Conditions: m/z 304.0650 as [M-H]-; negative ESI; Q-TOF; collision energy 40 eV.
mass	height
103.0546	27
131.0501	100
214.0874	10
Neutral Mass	305.0722
Formula	C15H15NO4S
Precursor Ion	C15H14NO4S-
Smiles	Cc1c(C(=O)NC2(C(=O)O)CCSC2)oc2ccccc12
